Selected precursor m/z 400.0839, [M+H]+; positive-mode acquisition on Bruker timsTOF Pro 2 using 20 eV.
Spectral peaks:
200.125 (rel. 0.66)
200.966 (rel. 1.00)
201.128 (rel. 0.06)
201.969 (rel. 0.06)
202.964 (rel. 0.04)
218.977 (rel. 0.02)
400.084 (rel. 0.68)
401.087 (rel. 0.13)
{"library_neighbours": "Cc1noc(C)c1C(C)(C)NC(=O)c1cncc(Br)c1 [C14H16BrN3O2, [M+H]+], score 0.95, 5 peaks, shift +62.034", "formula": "C17H20BrF2N3O", "fragments": "200.966 C6H6BrN2O+, 200.125 C11H16F2N+", "smiles": "C(C)c1n[nH]c(C(=O)N(C)C(CCc2ccccc2)C(F)F)c1Br", "name": "4-bromo-N-(1,1-difluoro-4-phenylbutan-2-yl)-3-ethyl-N-methyl-1H-pyrazole-5-carboxamide"}
